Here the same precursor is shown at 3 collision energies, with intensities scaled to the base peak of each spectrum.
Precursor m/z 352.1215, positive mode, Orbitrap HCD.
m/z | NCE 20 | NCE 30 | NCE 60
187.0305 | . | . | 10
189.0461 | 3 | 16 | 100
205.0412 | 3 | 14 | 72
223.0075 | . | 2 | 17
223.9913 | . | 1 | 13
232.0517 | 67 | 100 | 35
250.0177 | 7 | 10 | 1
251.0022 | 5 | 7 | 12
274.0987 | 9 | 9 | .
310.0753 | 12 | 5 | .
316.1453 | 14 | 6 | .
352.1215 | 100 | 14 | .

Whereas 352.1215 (C17H20ClFN3O2+) is the most intense fragment under gentle conditions, 189.0461 (C10H6FN2O+) prevails under harsh ones.
Q: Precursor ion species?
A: [M+H]+
Q: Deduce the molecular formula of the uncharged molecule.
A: C17H19ClFN3O2
Q: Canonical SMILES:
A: CC(C)N(C(=O)c1cc(F)ccc1Oc1cncnc1Cl)C(C)C
